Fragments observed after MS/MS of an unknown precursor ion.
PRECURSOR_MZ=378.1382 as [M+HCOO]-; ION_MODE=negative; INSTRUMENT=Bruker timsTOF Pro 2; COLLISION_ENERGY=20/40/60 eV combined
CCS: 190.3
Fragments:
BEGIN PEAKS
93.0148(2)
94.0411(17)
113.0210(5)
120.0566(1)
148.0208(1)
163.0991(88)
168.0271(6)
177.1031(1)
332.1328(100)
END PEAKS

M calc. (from [M+HCOO]-): 378.1382 - 44.9982 = 333.1400 Da
Mass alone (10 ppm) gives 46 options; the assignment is C16H17F2N5O, error -0.4 ppm, RDBE 10.
Main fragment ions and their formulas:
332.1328 C16H16F2N5O-, loss of formic acid from the adduct (CH2O2)
168.0271 C8H4F2NO-, loss of C9H14N4O2
163.0991 C8H11N4-, loss of C9H7F2NO3
113.0210 C6H3F2-, loss of C11H15N5O3
94.0411 C4H4N3-, loss of C13H14F2N2O3
Fragmentation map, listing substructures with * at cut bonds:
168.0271 *C(=O)NCc1cc(F)ccc1F
163.0991 *N1CCN(c2cccnn2)CC1
113.0210 *c1cc(F)ccc1F
94.0411 *N(*)c1cccnn1
The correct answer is N-[(2,5-difluorophenyl)methyl]-4-(pyridazin-3-yl)piperazine-1-carboxamide, C16H17F2N5O, SMILES c1(F)ccc(F)c(CNC(=O)N2CCN(c3cccnn3)CC2)c1.
